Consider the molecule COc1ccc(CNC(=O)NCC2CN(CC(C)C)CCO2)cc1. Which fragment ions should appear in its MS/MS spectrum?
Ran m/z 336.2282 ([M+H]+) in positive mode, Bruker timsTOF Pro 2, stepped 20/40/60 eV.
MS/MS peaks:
BEGIN PEAKS
336.228:26%
199.145:73%
173.166:22%
156.139:16%
130.123:5%
121.066:100%
91.055:6%
77.039:7%
END PEAKS
Ion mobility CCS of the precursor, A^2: 179.8
